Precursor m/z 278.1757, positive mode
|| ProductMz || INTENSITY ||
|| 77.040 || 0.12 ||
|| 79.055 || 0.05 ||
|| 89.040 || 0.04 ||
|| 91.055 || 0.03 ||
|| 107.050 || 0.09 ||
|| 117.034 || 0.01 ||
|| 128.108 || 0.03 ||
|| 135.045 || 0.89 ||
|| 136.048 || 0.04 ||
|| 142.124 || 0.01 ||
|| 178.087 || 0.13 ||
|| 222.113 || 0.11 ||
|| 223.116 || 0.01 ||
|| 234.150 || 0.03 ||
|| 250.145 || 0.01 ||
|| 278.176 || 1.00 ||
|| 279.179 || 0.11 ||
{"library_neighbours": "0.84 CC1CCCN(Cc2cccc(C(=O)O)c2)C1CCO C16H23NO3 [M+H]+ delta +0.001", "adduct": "[M+H]+", "formula": "C16H23NO3", "precursor_ion": "C16H24NO3+", "diagnostic_ions": "91.055 = benzyl/tropylium; 77.040 = phenyl", "groups": "carboxylic acid; tertiary amine; benzene ring", "smiles": "CC(C)C1CN(Cc2cccc(C(=O)O)c2)CCCO1", "name": "3-{[2-(propan-2-yl)-1,4-oxazepan-4-yl]methyl}benzoic acid", "instrument": "Bruker timsTOF Pro 2", "collision_energy": "stepped 20/40/60 eV", "ccs": "168.1"}
